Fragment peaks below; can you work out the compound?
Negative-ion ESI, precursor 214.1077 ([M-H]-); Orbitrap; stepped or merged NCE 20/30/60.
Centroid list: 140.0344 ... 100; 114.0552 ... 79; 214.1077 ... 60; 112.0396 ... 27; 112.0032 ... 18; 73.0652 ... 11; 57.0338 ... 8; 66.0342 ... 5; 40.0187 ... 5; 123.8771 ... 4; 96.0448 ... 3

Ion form [M-H]-; neutral M computed as 214.1077 + 1.0073 = 215.1150.
2 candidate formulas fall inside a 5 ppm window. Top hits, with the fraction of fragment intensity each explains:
C11H18FNS +2.7 ppm, 4%
C10H17NO4 -3.6 ppm, 99%
The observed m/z 140.0344 matches C6H6NO3-, which is contained in C10H17NO4 and absent from C11H18FNS.
Top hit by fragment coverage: C10H17NO4 [-3.6 ppm, RDBE 3]
Taking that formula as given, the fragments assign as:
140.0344 C6H6NO3-, loss of C4H10O
114.0552 C5H8NO2-, loss of a Boc group, as isobutene + CO2 (C5H8O2)
112.0396 C5H6NO2-, loss of C5H10O2
112.0032 C4H2NO3-, loss of C6H14O
73.0652 C4H9O-, loss of C6H7NO3
66.0342 C4H4N-, loss of C6H12O4
57.0338 C3H5O-, loss of C7H11NO3
Portions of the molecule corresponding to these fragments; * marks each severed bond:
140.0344 *C(=O)N1CCCC1C(=O)O
114.0552 *N1CCCC1C(=O)O
112.0396 *N1CCCC1C(=O)O
73.0652 *OC(C)(C)C
What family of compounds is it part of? Organic acids and derivatives > Carboxylic acids and derivatives > Amino acids, peptides, and analogues
We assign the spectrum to N-Boc-D-proline, formula C10H17NO4, SMILES CC(C)(C)OC(=O)N1CCCC1C(=O)O.
